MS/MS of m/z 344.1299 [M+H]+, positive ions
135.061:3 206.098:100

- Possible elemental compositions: C16H19F2NO5 (-1.5 ppm), C19H18FNO4 (+1.9 ppm), C12H23F2N3O2S2 (+7.7 ppm), C12H23FNO7P (+8.8 ppm), C17H26ClNS2 (+9.0 ppm); 66 CHNOPSFCl formulas within 10 ppm
- What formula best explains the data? C19H18FNO4
- Molecular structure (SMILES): O=C(NCCOc1ccc2c(c1)OCO2)C1(c2ccc(F)cc2)CC1
- MS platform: Bruker timsTOF Pro 2
- CE: 20 eV
- CCS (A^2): 184.6
